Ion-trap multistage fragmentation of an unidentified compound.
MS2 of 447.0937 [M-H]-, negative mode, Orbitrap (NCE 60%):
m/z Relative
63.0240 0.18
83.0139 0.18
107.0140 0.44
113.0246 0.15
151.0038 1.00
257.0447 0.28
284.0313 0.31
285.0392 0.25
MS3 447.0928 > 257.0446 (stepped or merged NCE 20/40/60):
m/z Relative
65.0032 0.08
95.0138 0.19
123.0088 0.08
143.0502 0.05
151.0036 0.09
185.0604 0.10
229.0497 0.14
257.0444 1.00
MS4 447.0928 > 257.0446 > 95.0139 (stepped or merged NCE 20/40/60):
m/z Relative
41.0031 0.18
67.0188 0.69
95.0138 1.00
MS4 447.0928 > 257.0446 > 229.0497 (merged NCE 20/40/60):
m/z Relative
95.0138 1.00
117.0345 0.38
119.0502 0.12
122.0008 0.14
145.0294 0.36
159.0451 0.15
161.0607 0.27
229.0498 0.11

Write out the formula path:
C21H19O11- -(C7H10O6)-> C14H9O5- -(C9H6O3)-> C5H3O2-
C21H19O11- -(C7H10O6)-> C14H9O5- -(CO)-> C13H9O4-
1. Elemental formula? C21H20O11
2. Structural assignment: O=c1c(OC2OC(CO)C(O)C(O)C2O)c(-c2ccc(O)cc2)oc2cc(O)cc(O)c12
3. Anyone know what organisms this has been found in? Camellia sinensis, Phaseolus vulgaris, Ginkgo biloba, Humulus lupulus and others
